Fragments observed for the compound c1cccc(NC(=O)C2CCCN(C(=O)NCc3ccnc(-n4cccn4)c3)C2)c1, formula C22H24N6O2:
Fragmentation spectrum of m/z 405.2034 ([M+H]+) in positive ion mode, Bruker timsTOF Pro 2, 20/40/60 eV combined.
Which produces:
    205.1342/100 "C12H17N2O+"
    405.2035/72 "C22H25N6O2+"
    84.0808/71 "C5H10N+"
    201.0777/66 "C10H9N4O+"
    112.0760/65 "C6H10NO+"
    231.1131/26 "C13H15N2O2+"
    312.1459/20 "C16H18N5O2+"
    175.0987/17 "C9H11N4+"
    203.1182/8 "C12H15N2O+"
    120.0447/7 "C7H6NO+"
    158.0717/7 "C9H8N3+"
    187.1231/6 "C12H15N2+"
    131.0662/5
    159.0787/5 "C11H11O+"
    133.0412/4 "C7H5N2O+"
    94.0651/4 "C6H8N+"
    188.1075/4 "C12H14NO+"
    92.0496/4 "C6H6N+"
    117.0575/4 "C8H7N+"
